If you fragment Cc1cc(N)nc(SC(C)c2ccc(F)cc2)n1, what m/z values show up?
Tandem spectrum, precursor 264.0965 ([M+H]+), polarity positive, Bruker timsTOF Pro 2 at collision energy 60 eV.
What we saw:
BIG PEAKS [30-100%]: [67.0291; 77.0390 [C6H5+]; 103.0541 [C8H7+]; 108.0563 [C5H6N3+]; 125.0169 [C5H5N2S+]; 142.0442 [C5H8N3S+]]
MID-SIZE PEAKS [5-30%]: [66.0341; 95.0318; 123.0604 [C8H8F+]]
SMALL PEAKS [0-5%]: [83.0589; 95.0269; 97.0445 [C6H6F+]; 100.0217; 102.0495]
Ion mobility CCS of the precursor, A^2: 156.4
